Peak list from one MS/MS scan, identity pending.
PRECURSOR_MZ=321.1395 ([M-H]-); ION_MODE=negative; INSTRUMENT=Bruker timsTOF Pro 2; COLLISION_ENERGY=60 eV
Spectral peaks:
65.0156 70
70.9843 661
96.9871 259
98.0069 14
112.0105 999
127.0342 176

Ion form [M-H]-; neutral M computed as 321.1395 + 1.0073 = 322.1468.
Mass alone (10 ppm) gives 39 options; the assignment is C15H22N4O2S, error +1.3 ppm, RDBE 7.
Identify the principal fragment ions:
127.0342 C5H7N2S-, loss of C10H14N2O2
112.0105 C4H4N2S-, loss of C11H17N2O2
Substructures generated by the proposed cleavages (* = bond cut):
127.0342 *c1c(C)nsc1NC
Compound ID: N-(1-cyclopropanecarbonylpiperidin-4-yl)-3-methyl-5-(methylamino)-1,2-thiazole-4-carboxamide; molecular formula C15H22N4O2S; SMILES CNc1snc(C)c1C(=O)NC1CCN(C(=O)C2CC2)CC1
